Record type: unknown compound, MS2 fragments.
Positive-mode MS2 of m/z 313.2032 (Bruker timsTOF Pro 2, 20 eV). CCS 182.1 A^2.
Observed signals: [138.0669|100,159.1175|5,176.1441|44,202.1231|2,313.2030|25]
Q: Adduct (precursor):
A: [M+H]+
Q: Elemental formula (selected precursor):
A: C18H25N4O+
Q: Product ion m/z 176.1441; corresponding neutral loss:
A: C6H7N3O
Q: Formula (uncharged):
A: C18H24N4O
Q: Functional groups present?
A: urea; benzene ring; pyrrolidine; pyrazole
Q: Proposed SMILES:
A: Cc1cc(NC(=O)N2CCC(c3ccccc3)C2(C)C)n(C)n1
Q: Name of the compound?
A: N-(1,3-dimethyl-1H-pyrazol-5-yl)-2,2-dimethyl-3-phenylpyrrolidine-1-carboxamide
